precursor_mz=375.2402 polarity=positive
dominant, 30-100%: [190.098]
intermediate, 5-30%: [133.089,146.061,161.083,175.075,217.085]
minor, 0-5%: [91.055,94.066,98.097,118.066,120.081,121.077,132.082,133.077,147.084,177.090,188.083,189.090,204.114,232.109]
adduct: [M+H]+
candidate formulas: C18H35N2O4P (-1.4 ppm), C11H32FN8O3P (+2.7 ppm), C20H30N4O3 (+3.0 ppm), C14H31N8O2P (+5.8 ppm), C20H33ClF2N2 (+7.7 ppm); 31 CHNOPSFCl formulas within 10 ppm
formula: C20H30N4O3
precursor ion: C20H31N4O3+
groups: amide, pyridine, piperidine, pyrazole
smiles: CCOCC1CCCN(C(=O)CCc2c(C)nc3c(c2C)c(=O)[nH]n3C)C1
name: 5-{3-[3-(ethoxymethyl)piperidin-1-yl]-3-oxopropyl}-1,4,6-trimethyl-1H,2H,3H-pyrazolo[3,4-b]pyridin-3-one
instrument: Bruker timsTOF Pro 2
collision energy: 60 eV
ccs: 193.1
